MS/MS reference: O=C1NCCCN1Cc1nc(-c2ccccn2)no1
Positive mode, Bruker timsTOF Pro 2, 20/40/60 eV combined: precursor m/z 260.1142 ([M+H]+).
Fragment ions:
- 78.034 (7)
- 101.072 (13)
- 105.045 (11)
- 113.072 (100)
- 120.056 (4)
- 128.082 (14)
- 141.066 (4)
- 148.051 (12)
- 160.051 (3)
- 232.120 (3)
- 260.115 (41)
